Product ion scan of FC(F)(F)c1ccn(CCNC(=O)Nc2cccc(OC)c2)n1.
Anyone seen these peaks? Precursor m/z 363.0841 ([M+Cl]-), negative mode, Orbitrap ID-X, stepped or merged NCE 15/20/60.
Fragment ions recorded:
# above 30% of base peak
363.084
# 5-30%
135.017 [C4H2F3N2-] 107.037 327.106 [C14H14F3N4O2-] 130.983
